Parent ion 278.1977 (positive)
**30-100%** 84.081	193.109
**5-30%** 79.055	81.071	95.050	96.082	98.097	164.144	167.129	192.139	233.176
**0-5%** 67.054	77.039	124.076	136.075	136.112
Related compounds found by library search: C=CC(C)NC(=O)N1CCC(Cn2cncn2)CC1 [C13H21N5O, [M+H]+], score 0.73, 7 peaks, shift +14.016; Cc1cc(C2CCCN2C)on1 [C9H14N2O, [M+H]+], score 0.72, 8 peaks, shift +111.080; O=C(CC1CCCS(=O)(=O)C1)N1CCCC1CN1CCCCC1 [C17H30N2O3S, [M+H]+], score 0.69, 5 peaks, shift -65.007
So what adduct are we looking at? [M+H]+
Which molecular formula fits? C14H23N5O
How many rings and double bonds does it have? 6
What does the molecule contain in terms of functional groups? amide; primary amine; piperidine
Please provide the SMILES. CC(N)(C(=O)N1CCCC(Cn2cncn2)C1)C1CC1
Instrument: Bruker timsTOF Pro 2
CE: 40 eV
CCS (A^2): 160.0
